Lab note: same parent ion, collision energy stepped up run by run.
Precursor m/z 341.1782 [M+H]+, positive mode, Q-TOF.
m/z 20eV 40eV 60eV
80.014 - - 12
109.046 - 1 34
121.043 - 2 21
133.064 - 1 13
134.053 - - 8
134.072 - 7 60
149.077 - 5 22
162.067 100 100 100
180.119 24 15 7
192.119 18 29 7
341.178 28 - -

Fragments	192.119 C12H15FN+; 180.119 C11H15FN+; 162.067 C8H8N3O+; 149.077 C10H10F+; 109.046 C7H6F+
Formula	C19H21FN4O
Smiles	COc1ccc2nc(CN3CCC(c4cccc(F)c4)CC3)[nH]c2n1
Name	4-(3-fluorophenyl)-1-({5-methoxy-3H-imidazo[4,5-b]pyridin-2-yl}methyl)piperidine
